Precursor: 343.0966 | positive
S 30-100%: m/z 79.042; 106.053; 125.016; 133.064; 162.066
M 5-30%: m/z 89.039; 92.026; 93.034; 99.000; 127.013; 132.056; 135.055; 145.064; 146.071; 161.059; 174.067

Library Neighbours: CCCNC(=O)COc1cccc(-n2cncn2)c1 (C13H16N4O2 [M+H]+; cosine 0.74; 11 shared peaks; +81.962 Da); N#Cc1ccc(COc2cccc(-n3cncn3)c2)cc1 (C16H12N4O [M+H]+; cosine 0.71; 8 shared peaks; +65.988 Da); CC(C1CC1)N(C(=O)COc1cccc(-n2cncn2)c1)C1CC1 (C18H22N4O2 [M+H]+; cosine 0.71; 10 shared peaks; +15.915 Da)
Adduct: [M+H]+
Candidate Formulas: C14H24ClFO2S2 (+0.9 ppm), C17H15ClN4O2 (+2.8 ppm), C20H13F3O2 (+7.5 ppm); 101 CHNOPSFCl formulas within 10 ppm
Formula: C17H15ClN4O2
Fragments: 174.067 C9H8N3O+; 162.066 C8H8N3O+; 146.071 C8H8N3+; 133.064 C9H9O+; 132.056 C7H6N3+; 125.016 C7H6Cl+; 93.034 C6H5O+; 89.039 C7H5+
Rdbe: 12
Smiles: O=C(COc1cccc(-n2cncn2)c1)NCc1ccc(Cl)cc1
Instrument: Bruker timsTOF Pro 2
Collision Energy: 60 eV
Ccs: 168.8
